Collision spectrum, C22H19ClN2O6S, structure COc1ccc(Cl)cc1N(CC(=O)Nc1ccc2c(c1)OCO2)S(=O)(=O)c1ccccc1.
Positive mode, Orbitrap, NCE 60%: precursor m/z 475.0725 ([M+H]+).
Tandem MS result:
170.037 999
155.013 331
154.005 58
117.057 30
137.047 28
107.073 28
